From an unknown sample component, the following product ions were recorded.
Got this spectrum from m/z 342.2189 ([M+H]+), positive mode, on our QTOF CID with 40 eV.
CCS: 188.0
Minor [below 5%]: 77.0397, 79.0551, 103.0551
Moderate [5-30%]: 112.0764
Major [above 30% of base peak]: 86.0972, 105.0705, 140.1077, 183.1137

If [M+H]+ is correct, the neutral compound is 342.2189 - 1.0073 = 341.2116 Da.
Q: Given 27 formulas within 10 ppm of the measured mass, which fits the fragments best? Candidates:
C17H28FN3O3 +0.5 ppm, 100%
C20H27N3O2 +3.8 ppm, 99%
C17H31N3O2S -6.1 ppm, 99%
Candidate C20H27N3O2 preferred (+3.8 ppm, RDBE 9); candidates such as C17H28FN3O3 achieve the same coverage only with more heteroatom kinds.
Fragment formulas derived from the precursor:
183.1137 C9H15N2O2+, loss of C11H13N
140.1077 C8H14NO+, loss of C12H14N2O
112.0764 C6H10NO+, loss of C14H18N2O
105.0705 C8H9+, loss of C12H19N3O2
86.0972 C5H12N+, loss of C15H16N2O2
Explained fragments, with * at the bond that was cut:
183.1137 *C(=O)NCCC(=O)N1CCCCC1
140.1077 *CCC(=O)N1CCCCC1
112.0764 *C(=O)N1CCCCC1
105.0705 *Cc1ccc(C)cc1
Structure: C#CCN(Cc1ccc(C)cc1)C(=O)NCCC(=O)N1CCCCC1 (C20H27N3O2).
